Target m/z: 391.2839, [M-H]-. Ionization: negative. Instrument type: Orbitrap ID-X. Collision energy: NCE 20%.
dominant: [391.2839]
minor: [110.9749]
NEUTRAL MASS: 392.2927
FORMULA: C24H40O4
PRECURSOR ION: C24H39O4-
